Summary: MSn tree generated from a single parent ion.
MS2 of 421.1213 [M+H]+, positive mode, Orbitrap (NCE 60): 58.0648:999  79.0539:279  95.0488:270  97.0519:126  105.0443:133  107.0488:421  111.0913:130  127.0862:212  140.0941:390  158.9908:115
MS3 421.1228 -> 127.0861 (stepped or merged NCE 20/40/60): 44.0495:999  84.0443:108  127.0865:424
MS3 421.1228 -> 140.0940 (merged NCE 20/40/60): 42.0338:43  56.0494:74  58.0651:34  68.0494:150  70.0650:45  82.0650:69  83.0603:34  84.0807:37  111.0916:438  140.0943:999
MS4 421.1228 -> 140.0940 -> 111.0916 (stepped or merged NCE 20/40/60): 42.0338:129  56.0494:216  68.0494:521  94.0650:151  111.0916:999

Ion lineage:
C20H22FN2O5S+ -(C14H11FO4S)-> C6H11N2O+
C20H22FN2O5S+ -(C13H10FO4S)-> C7H12N2O+ -(CHO)-> C6H11N2+
Formula: C20H21FN2O5S
Smiles: N1(C(=O)COc2ccccc2)CC2CN(S(=O)(=O)c3ccc(F)cc3)CC(C1)O2
